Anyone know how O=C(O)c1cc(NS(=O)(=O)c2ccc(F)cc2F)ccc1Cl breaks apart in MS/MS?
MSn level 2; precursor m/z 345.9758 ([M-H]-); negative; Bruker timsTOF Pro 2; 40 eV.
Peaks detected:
182.042	100
266.009	39	C12H6F2NO2S-
246.003	34	C12H5FNO2S-
218.017	26
126.011	25	C6H5ClN-
125.004	23
281.981	22
113.022	12	C6H3F2-
CCS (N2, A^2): 168.1
